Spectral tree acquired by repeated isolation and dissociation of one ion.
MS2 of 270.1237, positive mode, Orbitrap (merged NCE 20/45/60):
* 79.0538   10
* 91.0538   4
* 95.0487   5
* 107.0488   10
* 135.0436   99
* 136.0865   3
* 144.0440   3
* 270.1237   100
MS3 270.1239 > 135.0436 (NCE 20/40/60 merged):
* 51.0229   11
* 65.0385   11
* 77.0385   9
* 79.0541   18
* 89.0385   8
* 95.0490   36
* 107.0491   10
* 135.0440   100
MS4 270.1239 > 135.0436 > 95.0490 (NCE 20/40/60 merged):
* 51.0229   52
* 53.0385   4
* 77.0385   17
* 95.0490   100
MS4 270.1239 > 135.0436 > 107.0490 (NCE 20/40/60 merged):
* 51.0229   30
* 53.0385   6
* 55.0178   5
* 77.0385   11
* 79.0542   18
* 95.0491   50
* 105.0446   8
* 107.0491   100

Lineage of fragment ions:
C15H16N3O2+ -(C7H9N3)-> C8H7O2+ -(C2O)-> C6H7O+
C15H16N3O2+ -(C7H9N3)-> C8H7O2+ -(CO)-> C7H7O+
Adduct	[M+H]+
Formula	C15H15N3O2
Smiles	O=C(O)c1cccc(CNc2ncnc3c2CCC3)c1
